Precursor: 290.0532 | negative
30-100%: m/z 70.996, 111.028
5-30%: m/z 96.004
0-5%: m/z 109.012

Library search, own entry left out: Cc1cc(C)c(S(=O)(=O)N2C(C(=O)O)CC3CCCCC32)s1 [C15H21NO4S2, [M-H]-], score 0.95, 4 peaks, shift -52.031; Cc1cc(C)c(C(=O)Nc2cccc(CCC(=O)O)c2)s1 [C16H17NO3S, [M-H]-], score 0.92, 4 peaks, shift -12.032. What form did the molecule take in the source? [M-H]-. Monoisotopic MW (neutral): 291.0599. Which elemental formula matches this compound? C11H17NO4S2. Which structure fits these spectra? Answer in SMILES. Cc1cc(C)c(S(=O)(=O)N(CC(=O)O)C(C)C)s1. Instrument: Bruker timsTOF Pro 2. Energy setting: 60 eV. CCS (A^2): 163.4.
